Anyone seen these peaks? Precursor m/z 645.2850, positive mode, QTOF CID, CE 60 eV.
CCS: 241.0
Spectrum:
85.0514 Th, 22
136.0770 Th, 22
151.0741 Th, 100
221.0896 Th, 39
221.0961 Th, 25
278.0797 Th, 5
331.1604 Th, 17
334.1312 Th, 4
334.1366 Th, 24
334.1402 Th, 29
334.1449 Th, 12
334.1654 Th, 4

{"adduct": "[2M+Na]+", "formula": "C14H21N3O5", "precursor_ion": "C28H42N6NaO10+", "smiles": "CC(C)(C)c1noc(CCC(=O)N2CCOCC2C(=O)O)n1"}
